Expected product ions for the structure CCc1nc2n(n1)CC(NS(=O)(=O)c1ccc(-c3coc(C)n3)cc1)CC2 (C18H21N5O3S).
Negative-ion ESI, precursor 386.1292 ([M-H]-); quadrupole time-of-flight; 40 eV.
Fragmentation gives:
237.0342:1000 C10H9N2O3S-
173.0728:400
386.1318:383 C18H20N5O3S-
222.0232:204 C10H8NO3S-
158.0610:177 C10H8NO-
104.0512:121
130.0542:104
110.0724:84 C5H8N3-
174.0557:65
132.0459:38
163.0993:37 C8H11N4-
174.0715:35
322.1672:26
CCS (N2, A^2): 202.1
